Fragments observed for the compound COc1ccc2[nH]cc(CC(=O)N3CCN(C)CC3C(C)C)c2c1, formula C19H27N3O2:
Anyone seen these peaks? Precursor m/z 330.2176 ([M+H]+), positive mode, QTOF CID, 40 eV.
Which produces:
strong (>30%): 143.1549 [C8H19N2+] 160.0763 [C10H10NO+]
medium (5-30%): 100.1124 [C6H14N+] 145.0529 [C9H7NO+]
weak (<5%): 87.0920 [C4H11N2+] 117.0584 [C8H7N+]
Collision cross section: 177.6
